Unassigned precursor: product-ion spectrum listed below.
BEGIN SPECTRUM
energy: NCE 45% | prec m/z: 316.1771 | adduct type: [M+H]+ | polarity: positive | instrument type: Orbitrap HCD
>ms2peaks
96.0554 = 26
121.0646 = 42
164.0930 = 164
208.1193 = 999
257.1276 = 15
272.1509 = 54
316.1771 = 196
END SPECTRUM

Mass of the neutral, [M+H]+ basis: 316.1771 - 1.0073 = 315.1698 Da
At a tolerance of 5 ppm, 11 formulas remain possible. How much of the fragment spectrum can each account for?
C8H23ClFN9O 0.0 ppm, 81%
C16H21N5O2 +0.9 ppm, 100%
C16H29NOS2 +2.4 ppm, 85%
C13H22FN5O3 -2.7 ppm, 99%
C11H22ClN9 +3.7 ppm, 100%
Tied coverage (C16H21N5O2 / C11H22ClN9). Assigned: C16H21N5O2 | +0.9 ppm | RDBE 9
Fragment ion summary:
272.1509 C14H18N5O+, loss of C2H4O
208.1193 C9H14N5O+, loss of C7H8O
164.0930 C7H10N5+, loss of C9H12O2
121.0646 C8H9O+, loss of C8H13N5O; methoxybenzyl
Pieces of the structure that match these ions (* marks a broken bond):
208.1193 *Cc1c(N)nc(N2CCOCC2)nc1N
121.0646 *Cc1ccc(OC)cc1
It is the C16H21N5O2 compound drawn as COc1ccc(Cc2c(N)nc(N3CCOCC3)nc2N)cc1.
